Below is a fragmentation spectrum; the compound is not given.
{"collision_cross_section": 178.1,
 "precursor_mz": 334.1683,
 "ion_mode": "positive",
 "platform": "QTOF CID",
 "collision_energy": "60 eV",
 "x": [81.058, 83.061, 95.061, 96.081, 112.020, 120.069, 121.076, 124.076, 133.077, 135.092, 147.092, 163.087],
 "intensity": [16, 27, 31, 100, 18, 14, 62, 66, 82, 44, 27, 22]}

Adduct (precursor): [M+H]+. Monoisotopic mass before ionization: 333.1601. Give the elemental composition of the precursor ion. C16H21FN5O2+. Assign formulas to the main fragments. 147.092 C9H11N2+, 135.092 C8H11N2+, 133.077 C8H9N2+, 121.076 C7H9N2+, 112.020 C5H3FNO+, 96.081 C6H10N+, 95.061 C5H7N2+, 83.061 C4H7N2+. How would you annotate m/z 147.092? C9H11N2+. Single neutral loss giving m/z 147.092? C7H10FN3O2. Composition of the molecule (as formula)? C16H20FN5O2. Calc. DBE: 9. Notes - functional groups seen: amide; lactam; imidazole; aryl fluoride. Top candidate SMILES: CN1C(=O)CCC(CNC(=O)c2cc(F)c[nH]2)C1c1nccn1C.
